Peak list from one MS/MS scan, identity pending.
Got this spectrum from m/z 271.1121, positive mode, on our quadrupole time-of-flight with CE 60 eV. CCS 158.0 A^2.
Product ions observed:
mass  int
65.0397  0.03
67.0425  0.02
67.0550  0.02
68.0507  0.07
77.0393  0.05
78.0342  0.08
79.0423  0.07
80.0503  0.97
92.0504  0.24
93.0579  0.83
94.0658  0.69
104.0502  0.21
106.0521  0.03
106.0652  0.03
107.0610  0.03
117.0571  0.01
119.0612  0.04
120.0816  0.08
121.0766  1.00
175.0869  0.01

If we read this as [M+H]+, the neutral should be 271.1121 - 1.0073 = 270.1048 Da.
Elemental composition C12H18N2O3S (+3.7 ppm, RDBE 5), picked from 27 formulas within 10 ppm.
Proposed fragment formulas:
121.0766 C7H9N2+, loss of C5H10O3S
94.0658 C6H8N+, loss of C6H11NO3S
93.0579 C6H7N+, loss of C6H12NO3S
92.0504 C6H6N+, loss of C6H13NO3S
80.0503 C5H6N+, loss of C7H13NO3S
Substructures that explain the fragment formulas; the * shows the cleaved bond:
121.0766 *N(C)Cc1cccnc1
94.0658 *Cc1cccnc1
93.0579 *Cc1cccnc1
92.0504 *Cc1cccnc1
The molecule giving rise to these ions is CN(Cc1cccnc1)C(=O)C(C)(C)S(C)(=O)=O (C12H18N2O3S).
